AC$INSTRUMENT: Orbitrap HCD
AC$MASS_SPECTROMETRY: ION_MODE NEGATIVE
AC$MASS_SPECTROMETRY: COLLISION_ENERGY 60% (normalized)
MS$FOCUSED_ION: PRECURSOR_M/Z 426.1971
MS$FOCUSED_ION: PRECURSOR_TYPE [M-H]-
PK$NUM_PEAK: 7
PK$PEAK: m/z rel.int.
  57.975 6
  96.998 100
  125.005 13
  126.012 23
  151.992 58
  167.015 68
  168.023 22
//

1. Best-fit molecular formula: C22H29N5O2S
2. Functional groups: amide, tertiary amine, thioether, benzene ring, piperazine
3. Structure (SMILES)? CC(=O)Nc1ccc(SCCCC(=O)N2CCN(CCc3ccccc3)CC2)nn1
